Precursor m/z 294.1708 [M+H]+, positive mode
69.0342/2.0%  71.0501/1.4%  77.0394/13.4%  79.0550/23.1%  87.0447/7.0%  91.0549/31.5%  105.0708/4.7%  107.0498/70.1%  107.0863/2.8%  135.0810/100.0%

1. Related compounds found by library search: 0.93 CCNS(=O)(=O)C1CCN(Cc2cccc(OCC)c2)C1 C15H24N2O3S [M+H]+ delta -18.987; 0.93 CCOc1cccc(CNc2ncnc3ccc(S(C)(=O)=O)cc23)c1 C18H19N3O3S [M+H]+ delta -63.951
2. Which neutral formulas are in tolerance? C16H23NO4 (+2.8 ppm), C14H28FNS2 (-4.1 ppm), C11H24ClN5O2 (+5.7 ppm); 15 CHNOPSFCl formulas within 10 ppm
3. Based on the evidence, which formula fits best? C16H23NO4
4. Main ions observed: 135.0810 C9H11O+, 107.0498 C7H7O+, 105.0708 C8H9+, 91.0549 C7H7+, 87.0447 C4H7O2+, 79.0550 C6H7+, 77.0394 C6H5+
5. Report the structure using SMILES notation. CCOc1cccc(CNC(=O)C2(OCC)CCOC2)c1
6. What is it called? 3-ethoxy-N-[(3-ethoxyphenyl)methyl]oxolane-3-carboxamide
7. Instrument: Bruker timsTOF Pro 2
8. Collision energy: 40 eV
9. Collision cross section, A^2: 172.8
